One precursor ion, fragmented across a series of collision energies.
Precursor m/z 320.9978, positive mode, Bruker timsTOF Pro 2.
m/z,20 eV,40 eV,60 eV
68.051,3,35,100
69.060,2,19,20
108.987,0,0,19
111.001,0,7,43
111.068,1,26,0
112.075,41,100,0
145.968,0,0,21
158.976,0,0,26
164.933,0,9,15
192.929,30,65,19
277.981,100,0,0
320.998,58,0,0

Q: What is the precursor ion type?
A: [M+H]+
Q: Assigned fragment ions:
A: 192.929 C6H3Cl2OS+, 164.933 C5H3Cl2S+, 145.968 C6H4Cl2+, 111.068 C4H7N4+
Q: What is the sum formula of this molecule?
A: C10H10Cl2N4O2S
Q: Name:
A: 5-[1-(3,4-dichlorobenzenesulfonyl)ethyl]-1-methyl-1H-1,2,3,4-tetrazole
Q: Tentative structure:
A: CC(c1nnnn1C)S(=O)(=O)c1ccc(Cl)c(Cl)c1
